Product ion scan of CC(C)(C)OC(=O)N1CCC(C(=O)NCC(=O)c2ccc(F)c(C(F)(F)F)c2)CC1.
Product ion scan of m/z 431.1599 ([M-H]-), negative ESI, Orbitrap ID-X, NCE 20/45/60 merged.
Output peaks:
- dominant (>30%): 163.017 / 220.038 / 331.107 / 431.160 [C20H23F4N2O4-]
- intermediate (5-30%): 41.998 [CNO-] / 167.082 [C8H11N2O2-] / 180.026 / 200.032 / 303.111 / 304.096 / 313.096
- minor (<5%): 198.036 / 207.006 / 218.022 / 246.017 / 256.095 / 267.134 [C13H19N2O4-]
